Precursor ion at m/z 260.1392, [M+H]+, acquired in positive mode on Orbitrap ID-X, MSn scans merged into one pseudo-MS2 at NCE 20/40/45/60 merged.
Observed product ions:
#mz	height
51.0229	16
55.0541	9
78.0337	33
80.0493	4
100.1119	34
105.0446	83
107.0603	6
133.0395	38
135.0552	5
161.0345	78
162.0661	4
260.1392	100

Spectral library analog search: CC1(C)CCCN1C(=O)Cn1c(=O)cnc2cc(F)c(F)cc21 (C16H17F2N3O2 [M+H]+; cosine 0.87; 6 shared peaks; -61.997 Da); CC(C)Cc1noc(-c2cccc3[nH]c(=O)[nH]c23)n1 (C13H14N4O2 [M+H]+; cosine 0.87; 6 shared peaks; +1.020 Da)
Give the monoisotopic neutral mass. 259.1321
From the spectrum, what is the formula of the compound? C14H17N3O2
Which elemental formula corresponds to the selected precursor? C14H18N3O2+
Candidate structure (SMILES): c12c(C(=O)N3CCCCCC3)ccnc1NC(=O)C2
Compound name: 4-(azepane-1-carbonyl)-1H,2H,3H-pyrrolo[2,3-b]pyridin-2-one
